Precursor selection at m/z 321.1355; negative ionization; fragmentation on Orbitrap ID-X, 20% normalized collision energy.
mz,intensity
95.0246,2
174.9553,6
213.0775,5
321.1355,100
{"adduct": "[M-H]-", "formula": "C18H18N4O2", "fragments": "213.0775 C11H9N4O-", "smiles": "c1cc(OC)cc(C(=O)NCc2ccnc(-c3cnn(C)c3)c2)c1"}
